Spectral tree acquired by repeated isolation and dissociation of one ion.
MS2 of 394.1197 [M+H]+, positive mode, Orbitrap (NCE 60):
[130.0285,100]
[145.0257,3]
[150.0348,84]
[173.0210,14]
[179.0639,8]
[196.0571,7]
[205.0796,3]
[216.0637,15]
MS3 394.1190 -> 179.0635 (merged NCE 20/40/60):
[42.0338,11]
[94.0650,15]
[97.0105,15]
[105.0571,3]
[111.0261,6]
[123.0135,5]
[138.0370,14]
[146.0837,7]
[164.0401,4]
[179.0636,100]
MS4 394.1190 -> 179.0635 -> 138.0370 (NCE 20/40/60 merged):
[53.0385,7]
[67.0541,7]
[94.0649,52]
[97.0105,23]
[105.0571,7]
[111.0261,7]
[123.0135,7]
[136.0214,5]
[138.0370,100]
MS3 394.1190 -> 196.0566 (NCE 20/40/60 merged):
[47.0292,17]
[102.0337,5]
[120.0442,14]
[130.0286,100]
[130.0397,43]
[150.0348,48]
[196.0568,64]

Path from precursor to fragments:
C19H19F3N3OS+ -(C10H8F3NO)-> C9H11N2S+ -(C2H3N)-> C7H8NS+
C19H19F3N3OS+ -(C9H11FN2S)-> C10H8F2NO+
{"formula": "C19H18F3N3OS", "smiles": "Cc1nn(CCNC(=O)c2ccccc2C(F)(F)F)c(C)c1-c1cccs1"}
